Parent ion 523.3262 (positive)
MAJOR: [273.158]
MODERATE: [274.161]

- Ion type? [2M+Na]+
- Candidate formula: C14H22N2O2
- Fragmentation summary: 273.158 C14H22N2NaO2+
- Instrument: Bruker timsTOF Pro 2
- Collision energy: 20 eV
- CCS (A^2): 224.9
